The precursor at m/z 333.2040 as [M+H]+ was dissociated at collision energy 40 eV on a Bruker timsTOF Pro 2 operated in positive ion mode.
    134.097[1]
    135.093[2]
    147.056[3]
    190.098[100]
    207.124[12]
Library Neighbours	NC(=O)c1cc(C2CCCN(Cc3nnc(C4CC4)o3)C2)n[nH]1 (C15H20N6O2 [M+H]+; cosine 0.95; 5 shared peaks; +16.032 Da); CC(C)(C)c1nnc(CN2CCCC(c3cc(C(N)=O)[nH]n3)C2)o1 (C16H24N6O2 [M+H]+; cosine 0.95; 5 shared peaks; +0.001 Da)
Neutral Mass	332.1961
Formula	C16H24N6O2
Smiles	CC(C)(C)c1noc(CN2CCCC(c3cc(C(N)=O)[nH]n3)C2)n1
Name	3-{1-[(3-tert-butyl-1,2,4-oxadiazol-5-yl)methyl]piperidin-3-yl}-1H-pyrazole-5-carboxamide
